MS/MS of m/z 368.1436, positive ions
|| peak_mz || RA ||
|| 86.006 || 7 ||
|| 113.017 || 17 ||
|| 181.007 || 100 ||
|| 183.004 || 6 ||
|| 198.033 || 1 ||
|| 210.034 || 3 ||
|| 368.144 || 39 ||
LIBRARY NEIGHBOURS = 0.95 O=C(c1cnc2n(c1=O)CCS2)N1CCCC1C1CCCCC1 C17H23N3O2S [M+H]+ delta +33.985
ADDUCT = [M+H]+
CANDIDATE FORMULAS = C17H22FN3O3S (-0.7 ppm), C20H21N3O2S (+2.4 ppm), C12H25N5O4S2 (+4.2 ppm), C9H18F5N7O3 (-7.6 ppm); 85 CHNOPSFCl formulas within 10 ppm
FORMULA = C20H21N3O2S
SMILES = O=C(c1cnc2n(c1=O)CCS2)N1CC(c2ccccc2)C2CCCC21
INSTRUMENT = Bruker timsTOF Pro 2
COLLISION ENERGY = stepped 20/40/60 eV
CCS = 187.8
